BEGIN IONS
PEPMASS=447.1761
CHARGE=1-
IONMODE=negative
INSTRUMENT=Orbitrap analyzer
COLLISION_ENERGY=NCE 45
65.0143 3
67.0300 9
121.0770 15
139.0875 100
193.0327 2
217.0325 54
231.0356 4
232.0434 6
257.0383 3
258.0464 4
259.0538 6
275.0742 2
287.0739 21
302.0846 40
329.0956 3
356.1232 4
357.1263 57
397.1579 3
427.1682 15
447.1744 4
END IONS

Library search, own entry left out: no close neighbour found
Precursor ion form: [M-H]-
Possible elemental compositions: C21H23F3N6O2 (-0.2 ppm), C19H34ClN4O2PS (+1.1 ppm), C22H31ClF2O5 (+1.3 ppm), C18H32F4N2O2S2 (-1.7 ppm), C21H34FO5PS (-3.3 ppm); 103 CHNOPSFCl formulas within 5 ppm
Top-ranked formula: C21H23F3N6O2
Annotation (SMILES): OC1CCC(Nc2ncc3nc(Nc4c(F)cc(F)cc4F)n(C4CCOC4)c3n2)CC1
Record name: Tanzisertib
